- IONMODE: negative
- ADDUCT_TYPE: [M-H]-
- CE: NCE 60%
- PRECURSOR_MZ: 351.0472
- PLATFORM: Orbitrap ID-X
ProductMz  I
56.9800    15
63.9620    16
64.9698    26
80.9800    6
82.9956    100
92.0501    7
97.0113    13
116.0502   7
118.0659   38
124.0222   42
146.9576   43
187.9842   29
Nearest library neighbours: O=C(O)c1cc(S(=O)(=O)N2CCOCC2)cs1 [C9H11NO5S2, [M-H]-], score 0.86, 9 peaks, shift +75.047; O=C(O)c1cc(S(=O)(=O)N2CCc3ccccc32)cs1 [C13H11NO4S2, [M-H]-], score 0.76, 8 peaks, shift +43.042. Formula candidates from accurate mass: C15H16N2O4S2 (-1.9 ppm), C14H11F2N4O3P (+2.3 ppm), C15H14ClFN4OS (-4.6 ppm); 71 CHNOPSFCl formulas within 5 ppm. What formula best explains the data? C15H16N2O4S2. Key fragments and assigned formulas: 146.9576 C4H3O2S2-; 118.0659 C8H8N-; 82.9956 C4H3S-. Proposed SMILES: O=C(O)c1cc(S(=O)(=O)N2CCN(c3ccccc3)CC2)cs1.
